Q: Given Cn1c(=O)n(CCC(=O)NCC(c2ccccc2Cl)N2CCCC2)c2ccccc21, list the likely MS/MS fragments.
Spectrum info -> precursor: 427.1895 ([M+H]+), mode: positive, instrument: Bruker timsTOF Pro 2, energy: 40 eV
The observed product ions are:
High at m/z 154.042, 161.071, 203.082, 208.053.
Low at m/z 72.081, 149.071.
Collision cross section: 195.6
